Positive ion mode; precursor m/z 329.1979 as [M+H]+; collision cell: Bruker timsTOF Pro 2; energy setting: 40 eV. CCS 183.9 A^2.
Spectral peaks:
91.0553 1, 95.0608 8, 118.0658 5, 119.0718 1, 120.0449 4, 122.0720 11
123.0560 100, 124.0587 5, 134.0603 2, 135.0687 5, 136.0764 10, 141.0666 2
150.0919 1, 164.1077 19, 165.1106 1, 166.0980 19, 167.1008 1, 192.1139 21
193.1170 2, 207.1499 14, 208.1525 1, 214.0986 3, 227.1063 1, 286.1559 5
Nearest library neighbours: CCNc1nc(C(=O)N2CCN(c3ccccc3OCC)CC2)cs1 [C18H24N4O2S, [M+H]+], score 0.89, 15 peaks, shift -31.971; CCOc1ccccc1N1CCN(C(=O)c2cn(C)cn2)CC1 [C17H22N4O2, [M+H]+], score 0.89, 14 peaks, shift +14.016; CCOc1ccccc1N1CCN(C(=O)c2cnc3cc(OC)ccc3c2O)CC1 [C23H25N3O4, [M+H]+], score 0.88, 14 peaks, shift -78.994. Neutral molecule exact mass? 328.1899. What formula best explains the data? C18H24N4O2. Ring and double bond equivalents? 9. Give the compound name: 1-(2-ethoxyphenyl)-4-(2-ethyl-1H-imidazole-4-carbonyl)piperazine. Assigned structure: CCOc1ccccc1N1CCN(C(=O)c2c[nH]c(CC)n2)CC1.
